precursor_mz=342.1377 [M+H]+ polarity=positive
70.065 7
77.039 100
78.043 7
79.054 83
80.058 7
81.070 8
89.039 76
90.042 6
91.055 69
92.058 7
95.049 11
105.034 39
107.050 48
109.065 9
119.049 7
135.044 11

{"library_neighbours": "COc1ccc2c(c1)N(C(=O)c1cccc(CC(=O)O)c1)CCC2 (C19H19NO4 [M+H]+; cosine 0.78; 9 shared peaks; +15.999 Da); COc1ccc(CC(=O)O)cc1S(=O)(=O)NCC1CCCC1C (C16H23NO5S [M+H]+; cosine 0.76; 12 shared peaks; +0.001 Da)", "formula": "C16H23NO5S", "precursor_ion": "C16H24NO5S+", "smiles": "COc1ccc(CC(=O)O)cc1S(=O)(=O)N1CCCC1C(C)C", "instrument": "Bruker timsTOF Pro 2", "collision_energy": "60 eV", "ccs": "173.4"}
